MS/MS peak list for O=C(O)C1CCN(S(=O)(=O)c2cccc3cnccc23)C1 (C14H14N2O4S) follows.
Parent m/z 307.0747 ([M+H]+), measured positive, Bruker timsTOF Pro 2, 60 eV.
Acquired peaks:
129.058 (100), 102.047 (15), 146.060 (12), 128.050 (10), 118.066 (8), 117.058 (7), 91.055 (3), 77.039 (2)
CCS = 167.5
